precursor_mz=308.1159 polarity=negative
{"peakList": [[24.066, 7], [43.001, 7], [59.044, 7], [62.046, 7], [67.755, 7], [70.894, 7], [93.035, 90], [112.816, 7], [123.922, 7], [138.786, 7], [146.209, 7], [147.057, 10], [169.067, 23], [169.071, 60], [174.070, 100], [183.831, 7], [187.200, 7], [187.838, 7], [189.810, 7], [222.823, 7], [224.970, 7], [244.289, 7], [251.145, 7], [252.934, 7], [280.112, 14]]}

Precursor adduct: [M-H]-
Exact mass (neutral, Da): 309.1226
Possible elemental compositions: C13H16FN5O3 (-1.8 ppm), C16H15N5O2 (+1.9 ppm), C13H19N5O2S (-9.0 ppm), C9H20N5O5P (+9.6 ppm), C14H14F3N5 (+9.9 ppm); 33 CHNOPSFCl formulas within 10 ppm
Q: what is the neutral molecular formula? C16H15N5O2
Which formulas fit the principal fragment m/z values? 169.067 C12H9O-, 93.035 C6H5O-
In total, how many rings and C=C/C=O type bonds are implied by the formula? 12
Can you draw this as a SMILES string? O=C(Cn1cnnn1)NCc1ccccc1Oc1ccccc1
Instrument: Bruker timsTOF Pro 2
Energy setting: 20/40/60 eV combined
CCS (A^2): 183.5
